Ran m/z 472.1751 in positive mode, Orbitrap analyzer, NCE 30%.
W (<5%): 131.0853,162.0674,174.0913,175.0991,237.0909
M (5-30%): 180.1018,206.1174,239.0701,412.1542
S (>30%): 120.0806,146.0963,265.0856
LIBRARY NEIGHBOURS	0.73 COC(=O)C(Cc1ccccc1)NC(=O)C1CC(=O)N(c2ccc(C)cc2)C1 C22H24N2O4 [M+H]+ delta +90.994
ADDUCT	[M+H]+
NEUTRAL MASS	471.1682
FORMULA	C28H25NO6
DIAGNOSTIC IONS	120.0806 = phenylalanine immonium
RDBE	17
SMILES	C(c1ccccc1)C(NC(=O)C(C)Oc1ccc2c(-c3ccccc3)cc(=O)oc2c1)C(=O)OC
NAME	EiM07-19709
